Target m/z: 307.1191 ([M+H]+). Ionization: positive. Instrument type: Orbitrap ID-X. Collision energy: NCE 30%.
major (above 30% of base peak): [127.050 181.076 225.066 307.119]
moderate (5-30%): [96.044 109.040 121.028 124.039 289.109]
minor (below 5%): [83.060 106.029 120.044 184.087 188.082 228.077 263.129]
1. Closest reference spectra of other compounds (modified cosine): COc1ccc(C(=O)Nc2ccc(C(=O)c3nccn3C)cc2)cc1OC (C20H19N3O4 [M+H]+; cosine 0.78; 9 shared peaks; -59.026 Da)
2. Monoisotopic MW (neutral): 306.1117
3. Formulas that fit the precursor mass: C17H14N4O2 (+0.5 ppm), C17H22OS2 (+2.0 ppm), C12H15ClN8 (+3.3 ppm); 24 CHNOPSFCl formulas within 5 ppm
4. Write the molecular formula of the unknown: C17H14N4O2
5. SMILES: c1cccc(C(=O)Nc2ccc(C(=O)c3nccn3C)cc2)n1
